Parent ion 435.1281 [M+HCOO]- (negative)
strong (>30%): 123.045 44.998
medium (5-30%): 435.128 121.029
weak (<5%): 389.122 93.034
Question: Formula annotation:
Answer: C20H22O8
Question: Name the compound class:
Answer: Carbohydrates and carbohydrate conjugates
Question: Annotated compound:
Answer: Populin
Question: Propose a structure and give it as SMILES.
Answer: O=C(OCC1OC(Oc2ccccc2CO)C(O)C(O)C1O)c1ccccc1
Question: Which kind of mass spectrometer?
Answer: Orbitrap ID-X
Question: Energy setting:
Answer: merged NCE 15/20/60
